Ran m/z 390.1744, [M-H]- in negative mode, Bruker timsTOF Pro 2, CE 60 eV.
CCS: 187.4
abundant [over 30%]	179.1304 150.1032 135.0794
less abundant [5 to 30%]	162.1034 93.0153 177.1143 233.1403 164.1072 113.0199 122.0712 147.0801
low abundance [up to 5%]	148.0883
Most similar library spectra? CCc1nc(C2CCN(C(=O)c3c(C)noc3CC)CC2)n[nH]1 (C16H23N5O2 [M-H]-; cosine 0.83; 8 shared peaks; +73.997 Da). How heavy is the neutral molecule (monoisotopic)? 391.1820. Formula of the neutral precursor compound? C19H23F2N5O2. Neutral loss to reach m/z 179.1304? C10H7F2NO2. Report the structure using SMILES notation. CCc1nc(C2CCN(C(=O)CCNC(=O)c3ccc(F)cc3F)CC2)n[nH]1.
